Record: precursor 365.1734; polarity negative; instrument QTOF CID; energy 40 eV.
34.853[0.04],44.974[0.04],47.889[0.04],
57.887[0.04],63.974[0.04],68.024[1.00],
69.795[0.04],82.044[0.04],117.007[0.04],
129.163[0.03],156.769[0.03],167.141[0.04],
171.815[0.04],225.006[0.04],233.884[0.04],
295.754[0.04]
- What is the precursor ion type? [M-H]-
- Formulas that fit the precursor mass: C21H25F3O2 (0.0 ppm), C19H22N6O2 (+0.7 ppm), C16H23FN6O3 (-2.4 ppm), C20H31O2PS (+6.7 ppm); 62 CHNOPSFCl formulas within 10 ppm
- what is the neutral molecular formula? C19H22N6O2
- Anyone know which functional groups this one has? amide; alcohol; benzene ring; pyrazole
- Candidate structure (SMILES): C1(NC(=O)c2ccccc2Cn2cncn2)CC(Cn2cccn2)CC1O
